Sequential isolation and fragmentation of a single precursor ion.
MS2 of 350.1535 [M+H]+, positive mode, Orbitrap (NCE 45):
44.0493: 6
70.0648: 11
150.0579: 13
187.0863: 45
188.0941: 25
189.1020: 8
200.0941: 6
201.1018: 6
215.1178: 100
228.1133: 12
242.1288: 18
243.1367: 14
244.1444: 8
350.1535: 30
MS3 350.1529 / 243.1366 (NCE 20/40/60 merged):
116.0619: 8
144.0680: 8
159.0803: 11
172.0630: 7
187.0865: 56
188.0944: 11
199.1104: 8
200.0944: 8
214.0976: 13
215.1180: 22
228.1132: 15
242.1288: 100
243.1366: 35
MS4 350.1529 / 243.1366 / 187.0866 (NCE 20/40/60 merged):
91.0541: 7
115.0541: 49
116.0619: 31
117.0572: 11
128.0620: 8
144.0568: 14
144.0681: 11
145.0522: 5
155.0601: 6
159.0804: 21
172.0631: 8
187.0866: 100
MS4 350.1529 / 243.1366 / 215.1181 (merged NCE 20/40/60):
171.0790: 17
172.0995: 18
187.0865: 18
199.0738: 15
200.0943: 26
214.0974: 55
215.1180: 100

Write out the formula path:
C17H24N3O3S+, minus C3H7O2S gives C14H17N3O+, minus C3H6N gives C11H11N2O+
C17H24N3O3S+, minus C3H7O2S gives C14H17N3O+, minus CH2N gives C13H15N2O+
formula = C17H23N3O3S
smiles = CCCS(=O)(=O)N1CCCn2nc(-c3cccc(OC)c3)cc2C1
name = 2-(3-METHOXYPHENYL)-5-(PROPANE-1-SULFONYL)-4H,5H,6H,7H,8H-PYRAZOLO[1,5-A][1,4]DIAZEPINE
